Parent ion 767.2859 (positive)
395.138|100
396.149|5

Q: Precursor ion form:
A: [2M+Na]+
Q: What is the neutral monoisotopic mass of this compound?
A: 372.1485
Q: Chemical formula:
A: C20H21FN2O4
Q: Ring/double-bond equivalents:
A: 11
Q: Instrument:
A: Bruker timsTOF Pro 2
Q: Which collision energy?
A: 40 eV
Q: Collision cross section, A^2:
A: 277.3
